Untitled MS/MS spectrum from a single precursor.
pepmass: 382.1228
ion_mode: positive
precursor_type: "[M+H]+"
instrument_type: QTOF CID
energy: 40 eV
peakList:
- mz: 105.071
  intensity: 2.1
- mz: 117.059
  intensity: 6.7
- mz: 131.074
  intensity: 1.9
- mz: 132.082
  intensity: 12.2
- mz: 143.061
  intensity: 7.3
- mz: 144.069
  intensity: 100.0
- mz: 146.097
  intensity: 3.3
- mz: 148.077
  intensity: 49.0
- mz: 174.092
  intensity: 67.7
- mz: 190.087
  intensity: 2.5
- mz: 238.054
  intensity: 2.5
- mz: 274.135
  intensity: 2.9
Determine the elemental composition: C20H19N3O3S. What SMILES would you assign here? CC(=O)N1c2ccc(S(=O)(=O)Nc3cccc4cccnc34)cc2CC1C. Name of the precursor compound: 1-acetyl-2-methyl-N-(quinolin-8-yl)-2,3-dihydro-1H-indole-5-sulfonamide.
